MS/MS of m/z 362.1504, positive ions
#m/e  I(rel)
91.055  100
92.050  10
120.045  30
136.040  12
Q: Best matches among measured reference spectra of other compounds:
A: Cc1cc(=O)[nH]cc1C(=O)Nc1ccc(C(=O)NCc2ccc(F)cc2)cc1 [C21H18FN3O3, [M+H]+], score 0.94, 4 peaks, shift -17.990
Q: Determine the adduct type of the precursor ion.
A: [M+H]+
Q: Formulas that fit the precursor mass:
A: C21H19N3O3 (+1.3 ppm), C11H20FN9O2S (-3.7 ppm), C21H22ClF2N (+6.2 ppm); 81 CHNOPSFCl formulas within 10 ppm
Q: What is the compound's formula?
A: C21H19N3O3
Q: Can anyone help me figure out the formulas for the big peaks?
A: 136.040 C7H6NO2+, 120.045 C7H6NO+, 92.050 C6H6N+, 91.055 C7H7+
Q: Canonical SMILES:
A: Cc1cc(=O)[nH]cc1C(=O)Nc1ccc(C(=O)NCc2ccccc2)cc1
Q: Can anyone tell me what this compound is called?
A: N-[4-(benzylcarbamoyl)phenyl]-4-methyl-6-oxo-1,6-dihydropyridine-3-carboxamide
Q: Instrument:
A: Bruker timsTOF Pro 2
Q: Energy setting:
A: 60 eV
Q: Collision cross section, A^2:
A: 199.3
